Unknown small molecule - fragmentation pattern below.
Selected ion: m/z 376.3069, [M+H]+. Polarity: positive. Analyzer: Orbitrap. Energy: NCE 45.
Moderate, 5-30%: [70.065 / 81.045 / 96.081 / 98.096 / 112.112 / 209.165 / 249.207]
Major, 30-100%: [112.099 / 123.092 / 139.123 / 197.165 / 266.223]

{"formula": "C21H37N5O", "smiles": "CC(C(=O)N1CCCCCC1)N1CCCN(Cc2nccn2C(C)C)CC1"}
